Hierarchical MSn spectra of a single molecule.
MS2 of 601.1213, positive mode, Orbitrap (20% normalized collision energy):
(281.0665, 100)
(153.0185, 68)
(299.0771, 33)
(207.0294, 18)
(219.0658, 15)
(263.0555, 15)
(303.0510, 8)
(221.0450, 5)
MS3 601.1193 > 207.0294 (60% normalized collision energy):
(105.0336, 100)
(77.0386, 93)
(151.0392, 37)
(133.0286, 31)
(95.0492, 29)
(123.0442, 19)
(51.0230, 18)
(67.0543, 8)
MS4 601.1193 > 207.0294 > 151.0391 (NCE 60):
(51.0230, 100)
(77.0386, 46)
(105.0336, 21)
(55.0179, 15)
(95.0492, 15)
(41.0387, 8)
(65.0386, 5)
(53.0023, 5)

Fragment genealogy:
C28H25O15+ -(C18H18O10)-> C10H7O5+ -(C2O2)-> C8H7O3+
- In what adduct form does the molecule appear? [M+H]+
- Suggest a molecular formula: C28H24O15
- Annotated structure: CC1OC(Oc2c(-c3ccc(O)c(O)c3)oc3cc(O)cc(O)c3c2=O)C(OC(=O)c2cc(O)c(O)c(O)c2)C(O)C1O
- Molecule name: 2''-O-Galloylquercitrin
- Producing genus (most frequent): Persicaria
